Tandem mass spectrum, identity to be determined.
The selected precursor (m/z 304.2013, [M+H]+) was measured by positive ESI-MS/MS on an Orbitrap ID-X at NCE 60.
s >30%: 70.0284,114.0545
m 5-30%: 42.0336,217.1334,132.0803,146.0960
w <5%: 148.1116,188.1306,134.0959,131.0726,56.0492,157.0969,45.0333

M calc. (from [M+H]+): 304.2013 - 1.0073 = 303.1940 Da
At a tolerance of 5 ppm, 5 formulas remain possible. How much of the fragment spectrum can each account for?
C12H26ClN7 +0.7 ppm, 13%
C17H25N3O2 -2.2 ppm, 100%
C10H22FN9O +2.9 ppm, 69%
Annotation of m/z 157.0969 as C7H13N2O2+ requires C17H25N3O2; C10H22FN9O cannot supply it.
Most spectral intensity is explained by C17H25N3O2; it sits at -2.2 ppm with RDBE 7.
Explaining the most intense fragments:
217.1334 C13H17N2O+, loss of morpholine (C4H9NO)
148.1116 C10H14N+, loss of C7H12N2O2
146.0960 C10H12N+, loss of C7H14N2O2
132.0803 C9H10N+, loss of C8H16N2O2
114.0545 C5H8NO2+, loss of C12H18N2
70.0284 C3H4NO+, loss of C14H22N2O
42.0336 C2H4N+, loss of C15H22N2O2
Interpreted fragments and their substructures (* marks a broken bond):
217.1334 *C(=O)N1CCN(c2ccc(C)cc2C)CC1
114.0545 *C(=O)N1CCOCC1
The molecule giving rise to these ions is Cc1ccc(N2CCN(C(=O)N3CCOCC3)CC2)c(C)c1 (C17H25N3O2).
Some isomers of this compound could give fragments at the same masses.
